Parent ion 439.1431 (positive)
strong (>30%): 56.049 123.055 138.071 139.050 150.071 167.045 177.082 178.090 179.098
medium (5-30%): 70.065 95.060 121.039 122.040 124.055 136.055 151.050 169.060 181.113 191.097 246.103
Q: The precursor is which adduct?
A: [M+H]+
Q: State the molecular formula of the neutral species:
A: C19H23FN4O5S
Q: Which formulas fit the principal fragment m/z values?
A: 179.098 C10H12FN2+, 177.082 C10H10FN2+, 167.045 C7H7N2O3+, 150.071 C9H9FN+, 139.050 C6H7N2O2+, 138.071 C8H9FN+, 123.055 C6H7N2O+, 56.049 C3H6N+
Q: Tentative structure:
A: CCOC(=O)C1=CN(CC(=O)N2CCN(c3ccc(F)cc3)CC2)S(=O)(=O)N=C1C
Q: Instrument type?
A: Orbitrap ID-X
Q: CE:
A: NCE 60
